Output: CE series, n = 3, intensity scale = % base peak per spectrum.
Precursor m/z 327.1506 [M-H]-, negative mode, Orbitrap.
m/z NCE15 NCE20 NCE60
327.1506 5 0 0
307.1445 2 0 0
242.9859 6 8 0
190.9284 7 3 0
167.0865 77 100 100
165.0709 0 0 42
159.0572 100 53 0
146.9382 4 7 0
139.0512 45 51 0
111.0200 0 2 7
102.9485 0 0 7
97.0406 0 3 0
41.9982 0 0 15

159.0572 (C6H8FN2O2-) dominates at low energy and 167.0865 (C13H11-) at high energy.
Q: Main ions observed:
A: 167.0865 C13H11-; 165.0709 C13H9-; 159.0572 C6H8FN2O2-; 139.0512 C6H7N2O2-; 41.9982 CNO-
Q: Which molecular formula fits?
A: C19H21FN2O2
Q: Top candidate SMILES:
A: CC(NC(=O)C(c1ccccc1)c1ccccc1)C(=O)NCCF
